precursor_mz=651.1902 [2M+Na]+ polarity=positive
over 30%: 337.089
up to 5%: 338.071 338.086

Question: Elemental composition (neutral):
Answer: C13H13F3N4O2
Question: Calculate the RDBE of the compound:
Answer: 8
Question: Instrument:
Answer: Bruker timsTOF Pro 2
Question: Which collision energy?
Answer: 20 eV
Question: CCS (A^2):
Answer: 222.9
